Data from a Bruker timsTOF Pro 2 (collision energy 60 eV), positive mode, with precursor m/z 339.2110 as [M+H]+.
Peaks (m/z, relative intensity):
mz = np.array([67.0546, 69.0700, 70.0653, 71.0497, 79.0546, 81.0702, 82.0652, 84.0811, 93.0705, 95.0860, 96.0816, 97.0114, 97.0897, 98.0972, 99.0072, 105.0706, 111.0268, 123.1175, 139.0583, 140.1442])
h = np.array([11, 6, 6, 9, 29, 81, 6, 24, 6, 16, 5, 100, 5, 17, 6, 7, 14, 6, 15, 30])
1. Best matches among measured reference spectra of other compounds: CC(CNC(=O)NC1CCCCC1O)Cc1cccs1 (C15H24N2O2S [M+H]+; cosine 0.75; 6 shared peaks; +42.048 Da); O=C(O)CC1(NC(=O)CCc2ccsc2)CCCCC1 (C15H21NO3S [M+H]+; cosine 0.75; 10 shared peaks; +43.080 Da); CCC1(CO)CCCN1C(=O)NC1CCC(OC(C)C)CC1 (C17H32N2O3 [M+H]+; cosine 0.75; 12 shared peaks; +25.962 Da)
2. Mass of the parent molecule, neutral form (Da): 338.2028
3. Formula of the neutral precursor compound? C18H30N2O2S
4. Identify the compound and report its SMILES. c1csc(C(C)(C)CNC(=O)N2CCCC2(CO)CC(C)C)c1
5. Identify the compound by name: 2-(hydroxymethyl)-N-[2-methyl-2-(thiophen-2-yl)propyl]-2-(2-methylpropyl)pyrrolidine-1-carboxamide
